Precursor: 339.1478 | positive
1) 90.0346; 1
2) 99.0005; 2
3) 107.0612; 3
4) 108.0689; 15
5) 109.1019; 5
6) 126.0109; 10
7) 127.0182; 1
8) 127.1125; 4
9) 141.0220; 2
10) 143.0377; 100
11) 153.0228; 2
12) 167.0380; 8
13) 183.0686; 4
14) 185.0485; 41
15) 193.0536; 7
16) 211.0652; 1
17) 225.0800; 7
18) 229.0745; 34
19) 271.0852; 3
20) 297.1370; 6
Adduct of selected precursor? [M+H]+
Formulas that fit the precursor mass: C17H23ClN2O3 (+2.4 ppm), C15H28ClO4P (-2.5 ppm), C15H19F5N2O (-3.6 ppm); 54 CHNOPSFCl formulas within 10 ppm
Formula: C17H23ClN2O3
Top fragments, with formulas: 229.0745 C10H14ClN2O2+; 185.0485 C8H10ClN2O+; 143.0377 C6H8ClN2+
Which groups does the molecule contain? amide, benzene ring, aryl chloride
Molecular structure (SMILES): CCC(OC1CCCC1)C(=O)Nc1cc(Cl)ccc1NC(C)=O
Which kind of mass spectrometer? Bruker timsTOF Pro 2
CE: stepped 20/40/60 eV
Collision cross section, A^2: 263.6
